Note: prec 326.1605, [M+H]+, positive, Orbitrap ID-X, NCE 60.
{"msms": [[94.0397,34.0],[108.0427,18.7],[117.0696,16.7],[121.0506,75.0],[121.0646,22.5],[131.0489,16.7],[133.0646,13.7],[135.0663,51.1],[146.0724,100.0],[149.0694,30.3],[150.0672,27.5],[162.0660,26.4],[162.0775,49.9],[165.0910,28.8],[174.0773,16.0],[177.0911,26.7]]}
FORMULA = C17H19N5O2
SMILES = COc1cc2c(cc1OC)CN(c1nccn3c(C)nnc13)CC2
